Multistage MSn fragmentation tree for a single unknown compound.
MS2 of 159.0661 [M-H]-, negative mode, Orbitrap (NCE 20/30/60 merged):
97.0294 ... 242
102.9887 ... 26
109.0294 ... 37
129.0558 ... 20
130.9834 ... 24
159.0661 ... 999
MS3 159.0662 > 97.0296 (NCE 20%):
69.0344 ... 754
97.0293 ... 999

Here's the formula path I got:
C7H11O4- -(C2H6O2)-> C5H5O2-
Identify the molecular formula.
C7H12O4
Identity:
2-methoxy-2-(oxolan-3-yl)acetic acid
Structure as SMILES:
COC(C(=O)O)C1CCOC1
